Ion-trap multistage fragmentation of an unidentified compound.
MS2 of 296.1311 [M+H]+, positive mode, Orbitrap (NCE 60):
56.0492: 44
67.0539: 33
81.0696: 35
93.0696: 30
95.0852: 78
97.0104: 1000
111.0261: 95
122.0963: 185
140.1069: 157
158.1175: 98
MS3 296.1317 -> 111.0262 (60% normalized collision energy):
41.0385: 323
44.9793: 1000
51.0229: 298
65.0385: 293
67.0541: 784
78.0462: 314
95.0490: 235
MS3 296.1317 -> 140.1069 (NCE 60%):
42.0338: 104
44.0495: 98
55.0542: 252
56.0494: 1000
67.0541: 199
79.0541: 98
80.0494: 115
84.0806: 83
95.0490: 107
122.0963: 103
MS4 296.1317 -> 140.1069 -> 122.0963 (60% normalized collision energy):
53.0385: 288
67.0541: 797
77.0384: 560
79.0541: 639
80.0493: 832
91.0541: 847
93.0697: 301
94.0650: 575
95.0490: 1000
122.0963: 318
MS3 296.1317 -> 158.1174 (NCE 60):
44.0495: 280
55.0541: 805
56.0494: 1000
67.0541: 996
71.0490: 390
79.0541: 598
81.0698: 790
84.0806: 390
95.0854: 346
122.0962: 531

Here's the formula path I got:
C15H22NO3S+ -(C9H15NO3)-> C6H7S+
C15H22NO3S+ -(C7H8O2S)-> C8H14NO+ -(H2O)-> C8H12N+
C15H22NO3S+ -(C7H6OS)-> C8H16NO2+
Identify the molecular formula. C15H21NO3S. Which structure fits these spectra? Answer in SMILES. O=C(O)CCC1CCN(C(=O)CCc2cccs2)CC1.
